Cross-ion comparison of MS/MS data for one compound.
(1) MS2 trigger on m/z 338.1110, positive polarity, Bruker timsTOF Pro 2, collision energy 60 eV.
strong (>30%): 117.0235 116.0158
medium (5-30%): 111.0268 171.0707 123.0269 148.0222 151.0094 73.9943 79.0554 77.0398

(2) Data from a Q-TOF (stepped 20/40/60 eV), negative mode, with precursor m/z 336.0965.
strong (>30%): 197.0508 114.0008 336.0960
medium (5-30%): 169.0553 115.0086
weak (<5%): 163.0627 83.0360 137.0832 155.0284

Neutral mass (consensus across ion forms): 337.1037 from 338.1110 as [M+H]+, 337.1038 from 336.0965 as [M-H]-
formula: C14H19N5OS2
fragments: from the [M-H]- precursor, 197.0508 C7H9N4OS-; 169.0553 C6H9N4S-; 115.0086 C2H3N4S-; 83.0360 C2H3N4-
smiles: CC(C)C(Sc1nnc(N)[nH]1)C(=O)N1CCc2sccc2C1
